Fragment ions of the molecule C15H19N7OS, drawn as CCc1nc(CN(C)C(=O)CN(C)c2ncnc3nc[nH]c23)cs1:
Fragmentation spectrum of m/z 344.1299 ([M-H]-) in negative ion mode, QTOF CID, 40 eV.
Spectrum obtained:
117.021 ... 72 C5HN4-
118.029 ... 315
132.044 ... 26
133.053 ... 61 C6H5N4-
144.031 ... 40 C6H2N5-
145.039 ... 143
146.047 ... 101 C6H4N5-
148.062 ... 43 C6H6N5-
155.064 ... 36 C7H11N2S-
160.063 ... 999 C7H6N5-
173.035 ... 511 C7H3N5O-
188.058 ... 170 C8H6N5O-
Ion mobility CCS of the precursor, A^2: 180.1
